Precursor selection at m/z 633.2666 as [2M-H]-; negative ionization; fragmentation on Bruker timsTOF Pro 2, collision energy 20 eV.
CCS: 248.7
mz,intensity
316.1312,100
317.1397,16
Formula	C16H19N3O4
Fragments	316.1312 C16H18N3O4-
